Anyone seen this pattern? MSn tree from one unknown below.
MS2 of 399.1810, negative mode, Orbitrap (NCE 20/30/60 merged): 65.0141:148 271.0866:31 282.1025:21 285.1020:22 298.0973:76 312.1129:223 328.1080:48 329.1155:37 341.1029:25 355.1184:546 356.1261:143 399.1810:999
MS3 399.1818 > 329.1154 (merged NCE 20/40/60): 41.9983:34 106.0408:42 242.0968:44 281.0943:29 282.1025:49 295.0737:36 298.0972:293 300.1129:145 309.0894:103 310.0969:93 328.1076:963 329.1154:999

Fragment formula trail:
C24H23N4O2- -(C4H8N)-> C20H15N3O2-
Q: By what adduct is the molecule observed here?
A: [M-H]-
Q: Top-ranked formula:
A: C24H24N4O2
Q: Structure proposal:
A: Cc1[nH]nc2c1C(c1cc(CO)cc(-c3ccccc3)c1)(C(C)C)C(C#N)=C(N)O2
Q: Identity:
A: SHIN1
